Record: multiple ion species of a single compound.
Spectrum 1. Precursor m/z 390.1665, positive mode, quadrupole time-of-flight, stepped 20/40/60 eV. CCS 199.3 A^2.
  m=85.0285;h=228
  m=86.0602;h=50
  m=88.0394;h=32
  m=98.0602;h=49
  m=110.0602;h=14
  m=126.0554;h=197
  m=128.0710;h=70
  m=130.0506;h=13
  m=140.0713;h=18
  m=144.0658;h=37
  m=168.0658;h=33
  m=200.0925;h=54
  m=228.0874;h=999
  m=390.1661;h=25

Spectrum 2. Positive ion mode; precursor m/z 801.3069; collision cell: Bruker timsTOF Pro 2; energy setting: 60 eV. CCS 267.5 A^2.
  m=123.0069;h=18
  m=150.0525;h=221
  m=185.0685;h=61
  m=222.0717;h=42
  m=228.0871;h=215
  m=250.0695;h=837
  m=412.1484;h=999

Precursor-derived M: 389.1592 from 390.1665 as [M+H]+, 389.1588 from 801.3069 as [2M+Na]+.
- MolecularFormula: C19H23N3O6
- Peak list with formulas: from the [2M+Na]+ precursor, 412.1484 C19H23N3NaO6+, 185.0685 C9H10N2NaO+, 150.0525 C6H9NNaO2+
- Proposed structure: CCOc1ccc(-c2noc(CCC(=O)N3CCOC(CC(=O)O)C3)n2)cc1
